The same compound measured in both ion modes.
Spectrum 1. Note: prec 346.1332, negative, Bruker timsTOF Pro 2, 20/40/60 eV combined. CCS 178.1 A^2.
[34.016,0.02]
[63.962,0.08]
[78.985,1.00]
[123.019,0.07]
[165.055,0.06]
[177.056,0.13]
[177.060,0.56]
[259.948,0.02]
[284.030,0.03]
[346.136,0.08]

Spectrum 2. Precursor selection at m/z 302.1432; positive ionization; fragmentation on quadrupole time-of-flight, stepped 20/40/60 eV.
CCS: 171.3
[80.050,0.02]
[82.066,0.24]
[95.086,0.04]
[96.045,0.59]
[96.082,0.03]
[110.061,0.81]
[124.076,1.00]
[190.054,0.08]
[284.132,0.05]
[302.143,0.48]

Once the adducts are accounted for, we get 301.1350 from 346.1332 as [M+HCOO]-; 301.1359 from 302.1432 as [M+H]+.
Formula: C14H23NO4S
Fragments: from the [M+H]+ precursor, 190.054 C7H12NO3S+, 124.076 C7H10NO+, 110.061 C6H8NO+, 96.045 C5H6NO+, 82.066 C5H8N+
Smiles: CCc1noc(C)c1CS(=O)(=O)CC1(O)CCCCC1
